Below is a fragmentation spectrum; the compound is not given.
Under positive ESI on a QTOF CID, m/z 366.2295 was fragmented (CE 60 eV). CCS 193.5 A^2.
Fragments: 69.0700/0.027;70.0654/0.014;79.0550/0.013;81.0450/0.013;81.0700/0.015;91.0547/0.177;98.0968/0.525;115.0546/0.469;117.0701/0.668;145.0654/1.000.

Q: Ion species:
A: [M+H]+
Q: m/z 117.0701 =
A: C9H9+
Q: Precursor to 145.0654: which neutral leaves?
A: C11H19N5
Q: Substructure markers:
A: 91.0547 = benzyl/tropylium
Q: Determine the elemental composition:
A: C21H27N5O
Q: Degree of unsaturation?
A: 11
Q: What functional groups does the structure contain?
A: amide, secondary amine, aniline nitrogen, benzene ring, pyrimidine
Q: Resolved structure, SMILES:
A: Nc1ccnc(CN(C(=O)c2ccc3c(c2)CCC3)C2CCCNCC2)n1
